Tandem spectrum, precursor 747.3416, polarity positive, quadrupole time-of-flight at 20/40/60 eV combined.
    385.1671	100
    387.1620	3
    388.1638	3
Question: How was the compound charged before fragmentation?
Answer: [2M+Na]+
Question: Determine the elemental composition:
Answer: C18H26N4O2S
